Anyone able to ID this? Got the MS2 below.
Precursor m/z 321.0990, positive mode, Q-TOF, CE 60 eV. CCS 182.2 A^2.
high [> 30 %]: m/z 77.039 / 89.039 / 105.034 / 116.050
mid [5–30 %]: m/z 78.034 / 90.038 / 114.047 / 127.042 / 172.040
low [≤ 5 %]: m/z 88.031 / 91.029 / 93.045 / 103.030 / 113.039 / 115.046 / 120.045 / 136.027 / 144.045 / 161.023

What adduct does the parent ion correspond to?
[M+H]+
Proposed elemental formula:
C17H12N4O3
Resolved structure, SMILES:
COc1ncccc1-c1noc(-c2cc(-c3ccccc3)on2)n1
